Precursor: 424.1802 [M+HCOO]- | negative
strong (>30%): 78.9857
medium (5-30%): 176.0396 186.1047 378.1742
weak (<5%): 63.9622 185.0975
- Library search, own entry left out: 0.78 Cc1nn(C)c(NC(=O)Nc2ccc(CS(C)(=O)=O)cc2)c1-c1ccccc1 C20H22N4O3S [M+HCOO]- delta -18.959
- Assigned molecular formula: C20H29NO4S
- What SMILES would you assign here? COc1ccc(C2(C(=O)NC(C)CCS(C)(=O)=O)CC3(CCC3)C2)cc1
- Which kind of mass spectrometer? Bruker timsTOF Pro 2
- Which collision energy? 40 eV
- CCS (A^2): 198.5
